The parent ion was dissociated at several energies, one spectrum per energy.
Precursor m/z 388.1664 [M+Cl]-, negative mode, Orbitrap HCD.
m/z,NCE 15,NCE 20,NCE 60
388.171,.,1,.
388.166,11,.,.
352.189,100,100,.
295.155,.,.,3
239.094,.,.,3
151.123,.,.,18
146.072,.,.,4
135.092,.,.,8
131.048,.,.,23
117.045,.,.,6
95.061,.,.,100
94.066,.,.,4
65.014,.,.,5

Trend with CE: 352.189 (C18H22N7O-) dominant early, 95.061 (C5H7N2-) dominant late.
Which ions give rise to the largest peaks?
352.189 C18H22N7O-, 151.123 C9H15N2-, 95.061 C5H7N2-
Which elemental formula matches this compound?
C18H23N7O
Structure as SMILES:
CCc1c(C(=O)Nc2cccc(-c3nnnn3C)c2)cnn1C(C)(C)C
